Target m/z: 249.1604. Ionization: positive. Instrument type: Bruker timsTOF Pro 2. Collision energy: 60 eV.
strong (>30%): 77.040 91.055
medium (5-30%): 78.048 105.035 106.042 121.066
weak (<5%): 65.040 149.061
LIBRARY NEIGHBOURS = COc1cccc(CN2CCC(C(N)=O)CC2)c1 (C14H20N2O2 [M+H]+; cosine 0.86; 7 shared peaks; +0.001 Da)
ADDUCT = [M+H]+
FORMULA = C14H20N2O2
FRAGMENTS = 121.066 C8H9O+; 106.042 C7H6O+; 105.035 C7H5O+; 91.055 C7H7+; 78.048 C6H6+; 77.040 C6H5+
DIAGNOSTIC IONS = 105.035 = benzoyl; 77.040 = phenyl
GROUPS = amide; methoxy; primary amine; benzene ring; piperidine
SMILES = COc1cc(C(=O)N2CCC(N)CC2)ccc1C
